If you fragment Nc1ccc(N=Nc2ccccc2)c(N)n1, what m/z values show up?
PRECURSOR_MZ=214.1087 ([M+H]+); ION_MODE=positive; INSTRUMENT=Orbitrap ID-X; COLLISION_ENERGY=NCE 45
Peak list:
       m/z  intensité
=====================
   80.0367         52
   81.0445          6
   82.0523          6
   93.0571         38
   95.0487         32
  105.0445          6
  108.0554          5
  109.0632         19
  121.0506         18
  122.0585        100
  197.0823          8
  214.1096          5
